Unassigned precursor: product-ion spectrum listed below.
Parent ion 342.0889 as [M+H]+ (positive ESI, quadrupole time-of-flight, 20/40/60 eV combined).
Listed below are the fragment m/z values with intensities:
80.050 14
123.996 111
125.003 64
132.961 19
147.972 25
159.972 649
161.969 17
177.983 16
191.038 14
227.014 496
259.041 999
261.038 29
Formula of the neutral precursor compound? C14H17Cl2N5O
In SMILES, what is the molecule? COC1CC(c2nncn2C)N(Cc2ncc(Cl)cc2Cl)C1
